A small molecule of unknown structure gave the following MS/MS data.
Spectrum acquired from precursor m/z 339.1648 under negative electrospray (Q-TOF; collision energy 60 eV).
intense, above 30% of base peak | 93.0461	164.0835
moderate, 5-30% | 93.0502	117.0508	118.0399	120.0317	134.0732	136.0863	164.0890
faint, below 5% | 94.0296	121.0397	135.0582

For [M-H]- the neutral molecule weighs 339.1648 + 1.0073 = 340.1721.
Only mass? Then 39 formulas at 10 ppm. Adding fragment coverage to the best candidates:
C9H22F2N10S +0.9 ppm, 91%
C14H27F2N2O3P -1.9 ppm, 92%
C16H22F2N4O2 +2.9 ppm, 100%
C16H25FN4OS -3.6 ppm, 100%
C9H19F3N10O +7.5 ppm, 91%
Rather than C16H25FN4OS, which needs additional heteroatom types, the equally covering C16H22F2N4O2 is selected (+2.9 ppm, RDBE 7).
The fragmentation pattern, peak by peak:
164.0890 C7H12F2NO-, loss of C9H9N3O
164.0835 C8H10N3O-, loss of C8H11F2NO
120.0317 C6H4N2O-, loss of C10H17F2N2O
93.0502 C4H7F2-, loss of C12H14N4O2
93.0461 C5H5N2-, loss of C11H16F2N2O2
Proposed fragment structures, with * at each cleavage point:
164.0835 *Nc1cc(C(=O)N(C)C)ccn1
93.0502 *CCC(F)(F)C*
93.0461 *Nc1cc(*)ccn1
Assigned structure CN(C)C(=O)c1ccnc(NC(=O)NCCC2CCC(F)(F)C2)c1; molecular formula C16H22F2N4O2.
